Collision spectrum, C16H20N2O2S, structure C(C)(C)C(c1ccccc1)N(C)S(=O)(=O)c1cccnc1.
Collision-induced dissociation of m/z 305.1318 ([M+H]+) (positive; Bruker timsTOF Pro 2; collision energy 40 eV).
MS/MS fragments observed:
[79.0431, 35] "C5H5N+"; [80.0508, 27] "C5H6N+"; [91.0554, 30] "C7H7+"; [95.0376, 10]; [96.0456, 28]; [144.0122, 74] "C5H6NO2S+"; [162.1284, 4] "C11H16N+"; [173.0386, 100].
CCS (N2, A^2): 168.4
